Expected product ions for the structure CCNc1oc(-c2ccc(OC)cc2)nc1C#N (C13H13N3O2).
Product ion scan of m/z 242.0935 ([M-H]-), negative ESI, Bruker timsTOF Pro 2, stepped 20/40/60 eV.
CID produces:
118.0294   41; 146.0245   87; 198.0313   220 "C10H4N3O2-"; 213.0544   1000 "C11H7N3O2-"; 227.0700   103 "C12H9N3O2-"
